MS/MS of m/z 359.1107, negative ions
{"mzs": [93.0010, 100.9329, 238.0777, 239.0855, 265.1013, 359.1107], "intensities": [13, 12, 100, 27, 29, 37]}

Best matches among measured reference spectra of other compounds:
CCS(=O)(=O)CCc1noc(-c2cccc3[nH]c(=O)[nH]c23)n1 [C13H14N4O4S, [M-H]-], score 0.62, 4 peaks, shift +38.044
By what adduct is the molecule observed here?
[M-H]-
Which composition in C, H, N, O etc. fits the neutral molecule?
C15H24N2O4S2
RDB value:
5
What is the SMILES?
CCS(=O)(=O)N1CCc2ccc(NS(=O)(=O)CC(C)C)cc2C1
Instrument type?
Orbitrap ID-X
Collision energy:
NCE 45
